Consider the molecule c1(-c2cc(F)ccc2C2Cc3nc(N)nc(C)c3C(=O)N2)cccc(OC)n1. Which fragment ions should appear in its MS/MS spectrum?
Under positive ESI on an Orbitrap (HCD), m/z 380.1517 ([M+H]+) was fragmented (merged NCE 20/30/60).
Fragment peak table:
tall (> 30 %)	261.082 363.125 380.152
medium (5–30 %)	81.045 150.066 186.072 200.051 214.067 303.104 319.099 335.131
short (≤ 5 %)	305.085 331.099 345.115
